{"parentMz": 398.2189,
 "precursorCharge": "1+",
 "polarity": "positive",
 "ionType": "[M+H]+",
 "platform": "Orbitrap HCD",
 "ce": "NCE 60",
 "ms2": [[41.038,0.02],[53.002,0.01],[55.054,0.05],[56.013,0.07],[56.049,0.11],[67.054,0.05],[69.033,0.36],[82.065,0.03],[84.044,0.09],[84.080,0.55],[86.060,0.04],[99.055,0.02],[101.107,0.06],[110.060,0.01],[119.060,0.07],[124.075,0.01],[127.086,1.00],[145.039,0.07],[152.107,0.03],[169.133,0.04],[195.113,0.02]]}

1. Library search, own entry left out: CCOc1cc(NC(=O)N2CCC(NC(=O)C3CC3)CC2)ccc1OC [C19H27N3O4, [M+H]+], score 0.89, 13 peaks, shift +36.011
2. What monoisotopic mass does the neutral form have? 397.2114
3. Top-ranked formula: C21H27N5O3
4. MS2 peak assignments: 145.039 C8H5N2O+, 127.086 C6H11N2O+, 119.060 C7H7N2+, 84.080 C5H10N+, 84.044 C4H6NO+, 69.033 C4H5O+, 56.049 C3H6N+, 56.013 C2H2NO+
5. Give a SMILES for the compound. CC(CNC(=O)N1CCC(NC(=O)C2CC2)CC1)c1nc(-c2ccccc2)no1
6. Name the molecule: 4-cyclopropaneamido-N-[2-(3-phenyl-1,2,4-oxadiazol-5-yl)propyl]piperidine-1-carboxamide
